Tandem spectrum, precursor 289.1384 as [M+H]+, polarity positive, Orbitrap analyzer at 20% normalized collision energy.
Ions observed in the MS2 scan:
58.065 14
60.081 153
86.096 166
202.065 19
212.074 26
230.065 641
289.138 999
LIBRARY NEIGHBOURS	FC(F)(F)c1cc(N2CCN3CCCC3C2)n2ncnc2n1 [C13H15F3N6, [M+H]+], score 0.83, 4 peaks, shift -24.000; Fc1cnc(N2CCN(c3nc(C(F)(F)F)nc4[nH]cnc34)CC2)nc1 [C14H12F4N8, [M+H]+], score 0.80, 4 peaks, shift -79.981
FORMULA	C11H15F3N6
FRAGMENTS	230.065 C8H7F3N5+, 86.096 C5H12N+, 60.081 C3H10N+
RDBE	6
GROUPS	tertiary amine; trifluoromethyl
SMILES	CCN(C)CCNc1ccc2nnc(C(F)(F)F)n2n1
